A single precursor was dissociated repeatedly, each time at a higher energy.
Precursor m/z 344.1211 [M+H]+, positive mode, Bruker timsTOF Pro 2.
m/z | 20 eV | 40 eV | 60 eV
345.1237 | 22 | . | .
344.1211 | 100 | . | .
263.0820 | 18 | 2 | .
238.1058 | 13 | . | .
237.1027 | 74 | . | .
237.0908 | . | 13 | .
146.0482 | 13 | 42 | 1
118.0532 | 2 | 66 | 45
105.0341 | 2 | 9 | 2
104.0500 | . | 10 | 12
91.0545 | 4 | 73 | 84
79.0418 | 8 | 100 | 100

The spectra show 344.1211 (C18H16F2N3O2+) as the strongest signal at low energy, with 79.0418 (C5H5N+) taking its place at high energy.
1. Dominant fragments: 263.0820 C16H11N2O2+; 104.0500 C7H6N+; 91.0545 C7H7+; 79.0418 C5H5N+
2. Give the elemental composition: C18H15F2N3O2
3. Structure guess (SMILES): O=C(c1cc(-c2ccncc2)on1)N(Cc1ccccc1)CC(F)F
